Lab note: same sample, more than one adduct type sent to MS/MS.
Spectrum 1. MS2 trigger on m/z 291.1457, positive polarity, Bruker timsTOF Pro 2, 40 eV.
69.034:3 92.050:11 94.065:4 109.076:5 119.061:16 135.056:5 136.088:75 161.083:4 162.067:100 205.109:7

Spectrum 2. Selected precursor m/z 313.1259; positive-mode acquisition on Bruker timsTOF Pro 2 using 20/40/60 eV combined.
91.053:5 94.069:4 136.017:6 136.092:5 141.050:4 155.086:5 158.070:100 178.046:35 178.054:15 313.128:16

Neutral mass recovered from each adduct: 290.1384 from 291.1457 as [M+H]+, 290.1367 from 313.1259 as [M+Na]+.
Q: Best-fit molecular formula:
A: C14H18N4O3
Q: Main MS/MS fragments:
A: from the [M+Na]+ precursor, 158.070 C7H9N3Na+
Q: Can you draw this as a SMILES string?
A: C1CC1c1ccc(NC(=O)NCCOC(=O)C2CC2)nn1
